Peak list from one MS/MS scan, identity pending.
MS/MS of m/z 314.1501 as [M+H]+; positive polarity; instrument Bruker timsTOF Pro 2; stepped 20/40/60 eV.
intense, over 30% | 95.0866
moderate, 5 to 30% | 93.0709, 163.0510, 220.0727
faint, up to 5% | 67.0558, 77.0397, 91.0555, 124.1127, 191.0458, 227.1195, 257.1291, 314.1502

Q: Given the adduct [M+H]+, what is the neutral mass? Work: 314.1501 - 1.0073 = 313.1428 Da.
10 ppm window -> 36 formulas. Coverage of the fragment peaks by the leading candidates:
C17H19N3O3 +0.6 ppm, 100%
C10H19N9OS -1.6 ppm, 100%
C14H20FN3O4 -3.1 ppm, 100%
C12H20ClN7O +3.3 ppm, 100%
C11H20N7O2P +3.9 ppm, 100%
Fragment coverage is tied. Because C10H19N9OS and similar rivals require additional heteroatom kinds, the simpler C17H19N3O3 is chosen (+0.6 ppm; RDBE 10).
My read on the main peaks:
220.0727 C10H10N3O3+, loss of C7H10
163.0510 C8H7N2O2+, loss of C9H13NO
95.0866 C7H11+, loss of C10H9N3O3
93.0709 C7H9+, loss of C10H11N3O3
Putative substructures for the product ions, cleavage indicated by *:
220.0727 *NCc1nc(-c2ccc3c(c2)OCO3)no1
95.0866 *C1CCCC2CC12
93.0709 *C1CCCC2CC12
So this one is N-{[3-(1,3-dioxaindan-5-yl)-1,2,4-oxadiazol-5-yl]methyl}bicyclo[4.1.0]heptan-2-amine, C17H19N3O3, with SMILES o1nc(-c2ccc3c(c2)OCO3)nc1CNC1CCCC2CC21.
